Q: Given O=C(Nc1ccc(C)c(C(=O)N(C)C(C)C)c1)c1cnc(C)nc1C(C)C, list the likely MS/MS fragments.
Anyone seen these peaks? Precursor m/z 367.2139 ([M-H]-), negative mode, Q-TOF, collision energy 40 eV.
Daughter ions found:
dominant: 107.062; 367.215. intermediate: 93.045; 132.045; 135.092; 205.133; 231.114. minor: 119.061; 133.076; 188.059; 189.066; 203.118.
CCS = 200.4
